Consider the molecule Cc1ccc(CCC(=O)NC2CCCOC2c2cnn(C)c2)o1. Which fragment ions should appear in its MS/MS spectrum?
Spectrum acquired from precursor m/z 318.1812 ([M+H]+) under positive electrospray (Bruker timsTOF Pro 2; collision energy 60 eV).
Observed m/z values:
peakList = {77.039: 37, 80.050: 45, 82.065: 75, 83.049: 57, 83.061: 41, 94.066: 39, 95.050: 513, 95.061: 999, 107.061: 48, 109.077: 176, 123.056: 40, 123.079: 45, 137.071: 143, 165.103: 41}
